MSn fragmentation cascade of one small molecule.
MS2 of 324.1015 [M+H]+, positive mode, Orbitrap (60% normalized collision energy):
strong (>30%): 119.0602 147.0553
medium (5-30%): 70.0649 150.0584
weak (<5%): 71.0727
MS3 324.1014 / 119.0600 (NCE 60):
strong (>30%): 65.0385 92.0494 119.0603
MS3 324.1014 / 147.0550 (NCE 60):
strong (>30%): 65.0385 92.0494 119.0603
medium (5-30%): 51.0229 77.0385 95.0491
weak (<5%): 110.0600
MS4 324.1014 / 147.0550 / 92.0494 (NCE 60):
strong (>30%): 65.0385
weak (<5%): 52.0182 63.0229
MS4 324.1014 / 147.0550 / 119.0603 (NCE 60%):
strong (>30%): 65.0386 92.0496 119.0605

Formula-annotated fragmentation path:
C14H18N3O4S+, minus C7H11NO4S gives C7H7N2+
C14H18N3O4S+, minus C6H11NO3S gives C8H7N2O+, minus C2HNO gives C6H6N+
C14H18N3O4S+, minus C6H11NO3S gives C8H7N2O+, minus CO gives C7H7N2+
{"formula": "C14H17N3O4S", "smiles": "S(C)(=O)(=O)C1CCN(C(=O)Cn2c(=O)[nH]c3ccccc32)C1"}
